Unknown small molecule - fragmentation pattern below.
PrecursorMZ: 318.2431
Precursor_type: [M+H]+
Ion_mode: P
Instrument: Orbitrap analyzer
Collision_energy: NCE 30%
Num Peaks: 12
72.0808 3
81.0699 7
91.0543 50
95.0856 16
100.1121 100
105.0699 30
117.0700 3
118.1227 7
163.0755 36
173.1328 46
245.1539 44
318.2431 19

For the [M+H]+ case the neutral comes to 318.2431 - 1.0073 = 317.2358 Da.
Even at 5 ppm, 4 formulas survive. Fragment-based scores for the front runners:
C13H31N7S -1.1 ppm, 37%
C20H31NO2 +1.1 ppm, 100%
C17H32FNO3 -2.5 ppm, 39%
C20H31NO2 is favoured by the fragmentation data (+1.1 ppm; RDBE 6).
My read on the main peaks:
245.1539 C16H21O2+, loss of diethylamine (C4H11N)
173.1328 C13H17+, loss of C7H15NO2
163.0755 C10H11O2+, loss of C10H21N
118.1227 C6H16NO+, loss of C14H16O
105.0699 C8H9+, loss of C12H23NO2
100.1121 C6H14N+, loss of C14H18O2
95.0856 C7H11+, loss of C13H21NO2
91.0543 C7H7+, loss of C13H25NO2; benzyl/tropylium
81.0699 C6H9+, loss of C14H23NO2
Putative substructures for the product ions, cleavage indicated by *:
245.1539 *CCOC(=O)C(c1ccccc1)C1CCCCC1
173.1328 *C(c1ccccc1)C1CCCCC1
163.0755 *CCOC(=O)C(*)c1ccccc1
118.1227 *OCCN(CC)CC
Taken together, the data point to drofenine (C20H31NO2; CCN(CC)CCOC(=O)C(c1ccccc1)C1CCCCC1).
